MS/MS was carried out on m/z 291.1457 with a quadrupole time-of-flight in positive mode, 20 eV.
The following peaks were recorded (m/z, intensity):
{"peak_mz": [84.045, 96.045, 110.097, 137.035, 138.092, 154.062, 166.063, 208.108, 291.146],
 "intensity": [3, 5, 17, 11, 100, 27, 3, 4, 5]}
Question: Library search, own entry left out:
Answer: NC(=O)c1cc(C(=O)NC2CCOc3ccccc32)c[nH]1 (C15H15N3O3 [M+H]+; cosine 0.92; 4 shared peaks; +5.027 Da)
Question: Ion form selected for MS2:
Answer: [M+H]+
Question: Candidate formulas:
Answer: C14H18N4O3 (+1.8 ppm), C14H26O2S2 (+3.5 ppm), C14H21ClF2N2 (+7.9 ppm); 18 CHNOPSFCl formulas within 10 ppm
Question: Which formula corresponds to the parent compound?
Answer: C14H18N4O3
Question: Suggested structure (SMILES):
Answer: COc1cnc(C(=O)NC2CC(=O)N(C3CC3C)C2)nc1
